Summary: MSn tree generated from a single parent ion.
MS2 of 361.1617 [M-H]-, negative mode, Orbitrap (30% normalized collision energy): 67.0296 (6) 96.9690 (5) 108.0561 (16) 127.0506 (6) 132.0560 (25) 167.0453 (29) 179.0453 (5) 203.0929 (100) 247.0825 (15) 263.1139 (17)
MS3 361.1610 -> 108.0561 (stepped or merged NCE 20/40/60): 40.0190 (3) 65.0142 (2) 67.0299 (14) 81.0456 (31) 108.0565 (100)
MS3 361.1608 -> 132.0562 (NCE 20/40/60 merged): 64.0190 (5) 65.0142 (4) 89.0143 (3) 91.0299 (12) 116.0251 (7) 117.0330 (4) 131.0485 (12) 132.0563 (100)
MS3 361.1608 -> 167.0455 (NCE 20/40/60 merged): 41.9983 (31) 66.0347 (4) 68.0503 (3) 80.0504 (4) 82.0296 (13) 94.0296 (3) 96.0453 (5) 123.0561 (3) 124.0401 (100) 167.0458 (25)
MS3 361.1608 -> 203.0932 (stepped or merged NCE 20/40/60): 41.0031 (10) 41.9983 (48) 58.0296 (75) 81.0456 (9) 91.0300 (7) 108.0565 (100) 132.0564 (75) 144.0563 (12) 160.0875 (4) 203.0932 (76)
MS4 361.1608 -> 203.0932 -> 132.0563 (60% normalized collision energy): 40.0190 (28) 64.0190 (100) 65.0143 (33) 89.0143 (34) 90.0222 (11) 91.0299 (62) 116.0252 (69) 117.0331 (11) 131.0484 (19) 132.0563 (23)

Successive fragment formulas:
C16H21N6O4- -(C11H15N3O4)-> C5H6N3-
C16H21N6O4- -(C9H15N3O4)-> C7H6N3-
C16H21N6O4- -(C9H14N4O)-> C7H7N2O3-
C16H21N6O4- -(C6H10N2O3)-> C10H11N4O- -(C3H5NO)-> C7H6N3-
1. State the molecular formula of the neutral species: C16H22N6O4
2. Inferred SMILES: NC(=O)C1CCCN1C(=O)C(Cc1cnc[nH]1)NC(=O)C1CCC(=O)N1
3. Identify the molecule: protirelin
